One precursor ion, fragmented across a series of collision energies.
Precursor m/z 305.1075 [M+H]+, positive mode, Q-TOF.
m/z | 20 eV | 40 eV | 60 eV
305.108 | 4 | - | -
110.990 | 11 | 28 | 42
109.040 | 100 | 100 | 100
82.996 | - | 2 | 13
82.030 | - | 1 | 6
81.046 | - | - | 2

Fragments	110.990 C5H3OS+; 109.040 C5H5N2O+; 82.996 C4H3S+
Formula	C14H16N4O2S
Smiles	Cn1cc(C(=O)N2CCN(C(=O)c3ccsc3)CC2)cn1
